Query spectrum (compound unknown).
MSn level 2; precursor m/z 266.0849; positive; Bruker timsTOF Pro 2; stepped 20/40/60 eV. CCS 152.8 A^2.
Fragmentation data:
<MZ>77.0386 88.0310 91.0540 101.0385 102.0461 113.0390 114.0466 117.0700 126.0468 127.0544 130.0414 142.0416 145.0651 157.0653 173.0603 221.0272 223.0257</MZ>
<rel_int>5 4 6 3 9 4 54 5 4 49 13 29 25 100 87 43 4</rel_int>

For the [M+H]+ case the neutral comes to 266.0849 - 1.0073 = 265.0776 Da.
How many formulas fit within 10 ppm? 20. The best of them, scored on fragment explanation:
C11H9F2N5O +0.4 ppm, 79%
C13H15NO3S +1.4 ppm, 99%
C7H16N5O2PS +5.2 ppm, 87%
C9H14F2N3O2P -5.8 ppm, 88%
C13H12FNO4 +9.8 ppm, 90%
Annotation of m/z 221.0272 as C11H9O3S+ requires C13H15NO3S; C13H12FNO4 cannot supply it.
Formula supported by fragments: C13H15NO3S, +1.4 ppm, RDBE 7.
What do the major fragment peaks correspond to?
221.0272 C11H9O3S+, loss of dimethylamine or ethylamine (C2H7N)
157.0653 C11H9O+, loss of C2H7NO2S
145.0651 C10H9O+, loss of C3H7NO2S
142.0416 C10H6O+, loss of C3H10NO2S
127.0544 C10H7+, loss of C3H9NO3S
114.0466 C9H6+, loss of C4H10NO3S
77.0386 C6H5+, loss of C7H11NO3S; phenyl
Fragment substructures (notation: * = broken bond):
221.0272 *S(=O)(=O)c1ccc(OC)c2ccccc12
157.0653 *c1ccc(OC)c2ccccc12
145.0651 *Oc1ccc(*)c2ccccc12
142.0416 *Oc1ccc(*)c2ccccc12
Verdict: 4-methoxy-N,N-dimethylnaphthalene-1-sulfonamide, formula C13H15NO3S, SMILES COc1ccc(S(=O)(=O)N(C)C)c2ccccc12.
